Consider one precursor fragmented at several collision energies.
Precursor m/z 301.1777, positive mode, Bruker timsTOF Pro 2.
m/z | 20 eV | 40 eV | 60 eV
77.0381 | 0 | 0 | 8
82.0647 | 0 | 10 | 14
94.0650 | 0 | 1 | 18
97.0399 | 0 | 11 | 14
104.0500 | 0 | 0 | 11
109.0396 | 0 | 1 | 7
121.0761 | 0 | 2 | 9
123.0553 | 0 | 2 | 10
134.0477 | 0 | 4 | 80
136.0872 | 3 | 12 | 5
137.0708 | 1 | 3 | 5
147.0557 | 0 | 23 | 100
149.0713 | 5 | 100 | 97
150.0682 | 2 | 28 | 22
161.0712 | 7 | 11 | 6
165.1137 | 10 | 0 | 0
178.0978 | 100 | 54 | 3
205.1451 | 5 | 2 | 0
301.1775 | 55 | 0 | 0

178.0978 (C9H12N3O+) dominates at low energy and 147.0557 (C8H7N2O+) at high energy.
{"adduct": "[M+H]+", "fragments": "178.0978 C9H12N3O+, 161.0712 C9H9N2O+, 150.0682 C7H8N3O+, 149.0713 C8H9N2O+, 147.0557 C8H7N2O+, 136.0872 C7H10N3+, 104.0500 C7H6N+, 97.0399 C4H5N2O+", "formula": "C15H20N6O", "smiles": "Cn1nc(C2CC2)nc1CN1CCCC1c1ccc(O)nn1"}
